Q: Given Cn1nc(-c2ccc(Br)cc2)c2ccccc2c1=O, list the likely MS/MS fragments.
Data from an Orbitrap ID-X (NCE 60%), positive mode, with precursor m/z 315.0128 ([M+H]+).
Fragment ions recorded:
130.0280 | 34 C8H4NO+
131.0601 | 34 C8H7N2+
179.0726 | 44
182.9549 | 25
235.0863 | 100 C15H11N2O+
